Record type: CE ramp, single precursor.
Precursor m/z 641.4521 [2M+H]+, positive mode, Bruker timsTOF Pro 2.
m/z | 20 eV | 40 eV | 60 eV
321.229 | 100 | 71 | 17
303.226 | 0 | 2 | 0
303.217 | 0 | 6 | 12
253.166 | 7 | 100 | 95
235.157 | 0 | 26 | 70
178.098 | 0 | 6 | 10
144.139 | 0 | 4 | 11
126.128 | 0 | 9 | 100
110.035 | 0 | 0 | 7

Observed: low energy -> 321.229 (C17H29N4O2+) base peak; high energy -> 126.128 (C8H16N+) base peak.
Main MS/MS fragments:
321.229 C17H29N4O2+, 303.217 C17H27N4O+, 253.166 C12H21N4O2+, 235.157 C12H19N4O+, 144.139 C8H18NO+, 126.128 C8H16N+
Best-fit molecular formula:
C17H28N4O2
Structural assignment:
CC(C1CC1)n1cc(NC(=O)N2CC(C)(C)OC(C)(C)C2)cn1
